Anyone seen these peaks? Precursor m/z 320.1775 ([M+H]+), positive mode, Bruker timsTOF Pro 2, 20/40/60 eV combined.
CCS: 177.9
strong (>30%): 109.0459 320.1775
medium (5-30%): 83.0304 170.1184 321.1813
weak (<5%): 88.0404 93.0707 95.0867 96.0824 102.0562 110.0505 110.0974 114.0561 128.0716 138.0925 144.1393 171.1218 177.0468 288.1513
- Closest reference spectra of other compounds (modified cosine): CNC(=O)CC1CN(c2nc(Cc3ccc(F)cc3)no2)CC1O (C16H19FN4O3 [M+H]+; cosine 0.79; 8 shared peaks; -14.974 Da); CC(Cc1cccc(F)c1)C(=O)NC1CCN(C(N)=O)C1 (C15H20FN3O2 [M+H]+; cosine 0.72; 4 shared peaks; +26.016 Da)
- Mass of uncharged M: 319.1696
- Elemental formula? C17H22FN3O2
- Annotated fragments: 110.0974 C7H12N+, 109.0459 C7H6F+, 96.0824 C6H10N+, 95.0867 C7H11+
- Any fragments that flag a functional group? 109.0459 = fluorobenzyl
- Any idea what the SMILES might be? COCC1(C)CCN(c2nc(Cc3ccc(F)cc3)no2)CC1
